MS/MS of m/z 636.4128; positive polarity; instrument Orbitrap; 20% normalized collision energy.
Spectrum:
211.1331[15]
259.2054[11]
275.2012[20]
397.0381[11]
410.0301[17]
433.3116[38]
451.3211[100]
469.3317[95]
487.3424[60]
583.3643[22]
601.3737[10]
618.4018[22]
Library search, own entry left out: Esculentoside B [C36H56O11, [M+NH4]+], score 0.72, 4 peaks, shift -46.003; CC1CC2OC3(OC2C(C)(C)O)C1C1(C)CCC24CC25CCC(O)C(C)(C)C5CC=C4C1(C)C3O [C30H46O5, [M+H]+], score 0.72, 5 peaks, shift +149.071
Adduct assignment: [M+NH4]+
Which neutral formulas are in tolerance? C36H56ClFN2OS (+0.6 ppm), C35H54O9 (+3.5 ppm), C29H61ClFN2O4PS (+4.5 ppm); 145 CHNOPSFCl formulas within 5 ppm
State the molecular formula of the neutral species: C35H54O9
Elemental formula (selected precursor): C35H58NO9+
Structural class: Cycloartanols and derivatives
Structural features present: alcohol, glycoside, steroid-type tetracycle
Predicted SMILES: CC1CC2OC3(OC2C(C)(C)O)C1C1(C)CCC24CC25CCC(OC2OCC(O)C(O)C2O)C(C)(C)C5CC=C4C1(C)C3O
